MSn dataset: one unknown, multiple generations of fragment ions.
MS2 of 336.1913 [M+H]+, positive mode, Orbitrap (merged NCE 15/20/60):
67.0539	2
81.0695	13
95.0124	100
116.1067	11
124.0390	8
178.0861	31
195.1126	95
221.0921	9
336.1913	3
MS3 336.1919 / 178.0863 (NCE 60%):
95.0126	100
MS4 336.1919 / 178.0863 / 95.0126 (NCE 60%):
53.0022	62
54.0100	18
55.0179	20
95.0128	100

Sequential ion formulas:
C17H26N3O4+, minus C7H14N2O2 gives C10H12NO2+, minus C5H9N gives C5H3O2+
Q: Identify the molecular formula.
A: C17H25N3O4
Q: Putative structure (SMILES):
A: C1CC(NC(=O)NC2CCC(O)CC2)CCN1C(=O)c1ccco1
